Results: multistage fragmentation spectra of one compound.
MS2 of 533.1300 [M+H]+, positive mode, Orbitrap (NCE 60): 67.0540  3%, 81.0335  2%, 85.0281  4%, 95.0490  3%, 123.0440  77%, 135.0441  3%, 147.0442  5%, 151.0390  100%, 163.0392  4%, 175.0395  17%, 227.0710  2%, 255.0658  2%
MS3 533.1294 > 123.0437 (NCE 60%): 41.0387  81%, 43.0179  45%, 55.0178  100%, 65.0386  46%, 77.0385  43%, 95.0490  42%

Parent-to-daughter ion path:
C25H25O13+ -(C18H18O11)-> C7H7O2+
Q: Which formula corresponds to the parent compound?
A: C25H24O13
Q: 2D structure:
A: O=C(O)CC(=O)OCC1OC(Oc2ccc3c(c2)OCC2c4cc5c(cc4OC32)OCO5)C(O)C(O)C1O
Q: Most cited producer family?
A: Fabaceae
